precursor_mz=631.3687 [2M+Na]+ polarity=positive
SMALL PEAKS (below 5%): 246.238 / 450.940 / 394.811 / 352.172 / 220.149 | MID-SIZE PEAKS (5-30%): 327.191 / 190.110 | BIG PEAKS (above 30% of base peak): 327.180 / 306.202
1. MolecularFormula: C16H24N4O2
2. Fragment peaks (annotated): 327.180 C16H24N4NaO2+
3. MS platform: Bruker timsTOF Pro 2
4. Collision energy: 60 eV
5. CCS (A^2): 238.7
